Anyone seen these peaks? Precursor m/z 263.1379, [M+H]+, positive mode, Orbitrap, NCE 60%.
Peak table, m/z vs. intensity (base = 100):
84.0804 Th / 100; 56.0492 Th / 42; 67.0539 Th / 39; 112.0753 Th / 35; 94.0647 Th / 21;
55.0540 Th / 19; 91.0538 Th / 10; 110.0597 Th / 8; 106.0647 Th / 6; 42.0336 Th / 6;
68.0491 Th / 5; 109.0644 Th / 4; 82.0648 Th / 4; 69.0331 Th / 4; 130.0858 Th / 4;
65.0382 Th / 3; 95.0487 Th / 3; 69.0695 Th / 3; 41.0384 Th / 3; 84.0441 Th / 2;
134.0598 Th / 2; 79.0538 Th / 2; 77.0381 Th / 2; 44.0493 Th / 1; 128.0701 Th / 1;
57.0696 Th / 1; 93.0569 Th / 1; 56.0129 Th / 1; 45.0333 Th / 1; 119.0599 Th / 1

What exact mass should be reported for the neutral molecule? 262.1317. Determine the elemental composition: C14H18N2O3. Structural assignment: Cc1cccc(NC(=O)N2CCC(C(=O)O)CC2)c1.
